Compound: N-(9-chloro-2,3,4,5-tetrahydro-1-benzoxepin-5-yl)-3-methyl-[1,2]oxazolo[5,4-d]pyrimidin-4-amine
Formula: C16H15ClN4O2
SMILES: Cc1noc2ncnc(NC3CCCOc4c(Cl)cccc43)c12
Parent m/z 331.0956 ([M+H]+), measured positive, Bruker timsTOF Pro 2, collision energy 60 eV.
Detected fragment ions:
# m/e	I(rel)
107.0245	96
115.0549	40
117.0702	50
125.0156	72
131.0496	100
141.0105	48
145.0653	92
146.0729	84
Ion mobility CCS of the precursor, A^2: 175.2
